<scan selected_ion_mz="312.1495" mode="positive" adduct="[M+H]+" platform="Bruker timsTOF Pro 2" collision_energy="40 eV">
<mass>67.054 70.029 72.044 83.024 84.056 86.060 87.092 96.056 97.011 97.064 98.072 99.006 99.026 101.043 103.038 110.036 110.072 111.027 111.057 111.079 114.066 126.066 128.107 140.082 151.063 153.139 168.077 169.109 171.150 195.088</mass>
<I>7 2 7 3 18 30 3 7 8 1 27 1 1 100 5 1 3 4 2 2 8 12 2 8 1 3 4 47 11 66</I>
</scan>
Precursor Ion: C13H22N5O2S+
Formula: C13H21N5O2S
Groups: urea, thioether, morpholine
Smiles: n1ncn(C)c1C1CN(C(=O)NCC2CCCS2)CCO1
Name: 2-(4-methyl-4H-1,2,4-triazol-3-yl)-N-[(thiolan-2-yl)methyl]morpholine-4-carboxamide
